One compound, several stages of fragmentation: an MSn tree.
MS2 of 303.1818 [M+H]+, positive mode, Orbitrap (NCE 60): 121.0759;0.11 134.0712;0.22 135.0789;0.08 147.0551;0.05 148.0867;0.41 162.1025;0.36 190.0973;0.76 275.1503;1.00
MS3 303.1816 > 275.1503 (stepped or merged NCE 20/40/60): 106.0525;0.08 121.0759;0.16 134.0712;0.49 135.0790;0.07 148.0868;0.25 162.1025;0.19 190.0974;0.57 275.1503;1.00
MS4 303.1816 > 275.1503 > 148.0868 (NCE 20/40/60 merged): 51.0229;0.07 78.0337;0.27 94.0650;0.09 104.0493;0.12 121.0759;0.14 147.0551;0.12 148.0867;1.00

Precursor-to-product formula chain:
C16H23N4O2+ -(C2H4)-> C14H19N4O2+ -(C6H9NO2)-> C8H10N3+
1. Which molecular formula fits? C16H22N4O2
2. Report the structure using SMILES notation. O=C(NC1CC1)C1CN(c2cc(C3CCC3)ncn2)CCO1
